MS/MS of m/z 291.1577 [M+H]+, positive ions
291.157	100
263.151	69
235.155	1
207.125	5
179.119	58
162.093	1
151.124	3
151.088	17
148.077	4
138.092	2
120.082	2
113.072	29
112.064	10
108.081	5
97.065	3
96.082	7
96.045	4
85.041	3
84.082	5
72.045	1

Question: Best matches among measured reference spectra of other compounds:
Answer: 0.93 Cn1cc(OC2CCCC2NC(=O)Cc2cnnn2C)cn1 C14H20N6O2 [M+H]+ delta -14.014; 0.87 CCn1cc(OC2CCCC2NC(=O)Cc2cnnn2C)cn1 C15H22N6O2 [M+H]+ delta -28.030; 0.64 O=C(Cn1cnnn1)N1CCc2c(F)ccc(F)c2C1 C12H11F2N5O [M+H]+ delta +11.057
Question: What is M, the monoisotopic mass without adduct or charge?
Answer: 290.1491
Question: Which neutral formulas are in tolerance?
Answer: C15H21F3O2 (+3.6 ppm), C15H24F2OS (-4.0 ppm), C13H18N6O2 (+4.5 ppm), C8H19ClN10 (+7.4 ppm), C10H19F5N4 (-8.8 ppm); 22 CHNOPSFCl formulas within 10 ppm
Question: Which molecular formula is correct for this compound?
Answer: C13H18N6O2
Question: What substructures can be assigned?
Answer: amide; pyrazole
Question: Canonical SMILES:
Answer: c1[nH]ncc1OC1CCCC1NC(=O)Cc1cnnn1C
Question: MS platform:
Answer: Bruker timsTOF Pro 2
Question: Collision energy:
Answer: 20 eV
